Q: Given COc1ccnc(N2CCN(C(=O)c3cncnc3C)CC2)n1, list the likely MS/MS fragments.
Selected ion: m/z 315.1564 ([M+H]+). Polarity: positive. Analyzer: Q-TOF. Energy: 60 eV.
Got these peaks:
66.034 = 100% <C4H4N+> / 83.061 = 7% <C4H7N2+> / 93.045 = 90% <C5H5N2+> / 94.029 = 8% <C5H4NO+> / 95.023 = 6% <C4H3N2O+> / 109.040 = 14% <C5H5N2O+> / 121.040 = 80% <C6H5N2O+> / 126.067 = 5% <C5H8N3O+> / 152.082 = 14% <C7H10N3O+>
CCS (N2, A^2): 175.6
